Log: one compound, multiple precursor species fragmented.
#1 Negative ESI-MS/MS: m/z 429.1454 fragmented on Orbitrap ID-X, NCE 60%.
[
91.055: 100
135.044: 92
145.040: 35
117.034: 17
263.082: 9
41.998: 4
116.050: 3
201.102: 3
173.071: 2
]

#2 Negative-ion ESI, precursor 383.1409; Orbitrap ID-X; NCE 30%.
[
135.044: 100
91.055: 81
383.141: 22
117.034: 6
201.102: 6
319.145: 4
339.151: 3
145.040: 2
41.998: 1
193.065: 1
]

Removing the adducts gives 384.1472 from 429.1454 as [M+HCOO]-, 384.1482 from 383.1409 as [M-H]-.
1. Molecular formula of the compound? C21H21FN2O4
2. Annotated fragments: from the [M+HCOO]- precursor, 135.044 C8H7O2-, 117.034 C8H5O-, 116.050 C8H6N-, 91.055 C7H7-, 41.998 CNO-
3. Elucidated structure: O=C(Cc1cccc(C(=O)O)c1)NC1CCN(C(=O)c2ccccc2F)CC1
